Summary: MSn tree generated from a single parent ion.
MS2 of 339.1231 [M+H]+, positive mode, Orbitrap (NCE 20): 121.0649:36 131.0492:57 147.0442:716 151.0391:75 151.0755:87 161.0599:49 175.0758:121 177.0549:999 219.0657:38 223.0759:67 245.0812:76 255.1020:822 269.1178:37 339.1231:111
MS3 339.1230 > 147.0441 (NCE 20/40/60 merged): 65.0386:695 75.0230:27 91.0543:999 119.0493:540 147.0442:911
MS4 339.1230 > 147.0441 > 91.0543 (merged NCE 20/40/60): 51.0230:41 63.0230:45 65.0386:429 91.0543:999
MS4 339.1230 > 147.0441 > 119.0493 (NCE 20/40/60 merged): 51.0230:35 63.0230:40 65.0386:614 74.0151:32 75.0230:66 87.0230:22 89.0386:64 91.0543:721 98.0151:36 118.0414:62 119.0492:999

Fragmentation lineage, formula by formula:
C20H19O5+ -(C11H12O3)-> C9H7O2+ -(C2O2)-> C7H7+
C20H19O5+ -(C11H12O3)-> C9H7O2+ -(CO)-> C8H7O+
FORMULA	C20H18O5
CLASS	Diarylheptanoids / Linear diarylheptanoids
NP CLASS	Shikimates and Phenylpropanoids; Diarylheptanoids; Linear diarylheptanoids
SMILES	COc1cc(C=CC(=O)CC(=O)C=Cc2ccc(O)cc2)ccc1O
NAME	Demethoxycurcumin
